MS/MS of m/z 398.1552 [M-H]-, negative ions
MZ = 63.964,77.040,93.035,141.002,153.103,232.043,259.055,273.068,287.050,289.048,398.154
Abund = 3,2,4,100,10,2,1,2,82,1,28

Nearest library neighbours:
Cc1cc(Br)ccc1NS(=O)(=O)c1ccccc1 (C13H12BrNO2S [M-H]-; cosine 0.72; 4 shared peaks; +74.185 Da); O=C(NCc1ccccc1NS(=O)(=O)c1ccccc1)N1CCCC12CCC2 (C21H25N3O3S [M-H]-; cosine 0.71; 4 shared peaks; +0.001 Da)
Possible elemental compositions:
C29H21NO (+0.4 ppm), C21H25N3O3S (+2.0 ppm), C18H23F6NO2 (-2.1 ppm), C10H25ClF3N7O4 (+4.0 ppm), C17H21N9OS (+8.8 ppm); 107 CHNOPSFCl formulas within 10 ppm
Formula:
C21H25N3O3S
Precursor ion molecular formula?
C21H24N3O3S-
Which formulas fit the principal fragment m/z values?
287.050 C14H11N2O3S-; 153.103 C8H13N2O-; 141.002 C6H5O2S-
Functional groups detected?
aniline nitrogen; sulfonamide; urea; benzene ring
Structural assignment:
O=C(NCc1ccccc1NS(=O)(=O)c1ccccc1)N1CC(CC2CC2)C1
Which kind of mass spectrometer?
Bruker timsTOF Pro 2
Which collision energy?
40 eV
CCS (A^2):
196.8
